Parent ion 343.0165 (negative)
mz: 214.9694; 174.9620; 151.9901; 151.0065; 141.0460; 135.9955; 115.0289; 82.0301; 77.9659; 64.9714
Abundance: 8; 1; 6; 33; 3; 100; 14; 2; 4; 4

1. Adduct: [M-H]-
2. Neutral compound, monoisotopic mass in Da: 344.0234
3. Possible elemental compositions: C11H7ClF2N6O3 (+0.4 ppm), C13H13ClN2O5S (+1.2 ppm), C8H8ClF3N6O4 (-2.9 ppm), C13H7F3N2O6 (-5.4 ppm), C18H8F3O2P (+6.9 ppm); 143 CHNOPSFCl formulas within 10 ppm
4. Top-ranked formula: C13H13ClN2O5S
5. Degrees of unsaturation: 8
6. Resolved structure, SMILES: COC1(C(=O)O)CCN(S(=O)(=O)c2cc(Cl)ccc2C#N)C1
7. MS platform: Bruker timsTOF Pro 2
8. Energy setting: 60 eV
9. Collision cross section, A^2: 167.6
